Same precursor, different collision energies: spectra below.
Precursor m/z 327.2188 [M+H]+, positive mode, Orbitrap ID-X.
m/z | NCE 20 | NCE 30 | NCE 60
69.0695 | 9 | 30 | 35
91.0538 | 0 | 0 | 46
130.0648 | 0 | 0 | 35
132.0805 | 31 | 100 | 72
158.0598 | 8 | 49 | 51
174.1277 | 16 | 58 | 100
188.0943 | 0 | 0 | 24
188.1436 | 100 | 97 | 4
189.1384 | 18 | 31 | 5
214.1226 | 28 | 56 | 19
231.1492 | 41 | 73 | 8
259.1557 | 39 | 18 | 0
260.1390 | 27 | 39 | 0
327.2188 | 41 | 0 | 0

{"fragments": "259.1557 C14H19N4O+; 91.0538 C7H7+; 69.0695 C5H9+", "formula": "C19H26N4O", "smiles": "CCCCc1ccc(-n2nnc(C(=O)NC3CCCC3)c2C)cc1"}
